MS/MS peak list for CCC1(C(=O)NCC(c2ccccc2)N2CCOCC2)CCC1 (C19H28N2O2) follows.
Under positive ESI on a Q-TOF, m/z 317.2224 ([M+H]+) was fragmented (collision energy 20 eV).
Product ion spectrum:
83.085(188) <C6H11+>, 111.081(63) <C7H11O+>, 230.155(1000) <C15H20NO+>, 317.223(188) <C19H29N2O2+>
CCS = 178.4
